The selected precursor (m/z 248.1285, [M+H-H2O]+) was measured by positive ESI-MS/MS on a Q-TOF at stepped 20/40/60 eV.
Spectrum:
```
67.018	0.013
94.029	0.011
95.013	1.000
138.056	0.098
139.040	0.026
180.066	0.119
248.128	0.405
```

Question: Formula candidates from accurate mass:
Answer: C14H19NO4 (+1.4 ppm), C12H21F2NOS (+2.2 ppm), C11H20FNO5 (-2.9 ppm), C9H20ClN5O2 (+4.7 ppm), C8H20N5O3P (+5.3 ppm); 12 CHNOPSFCl formulas within 10 ppm
Question: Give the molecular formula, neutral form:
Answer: C14H19NO4
Question: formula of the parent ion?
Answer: C14H18NO3+
Question: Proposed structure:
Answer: O=C(c1ccoc1)N1CCOCC1C1CCCC1O
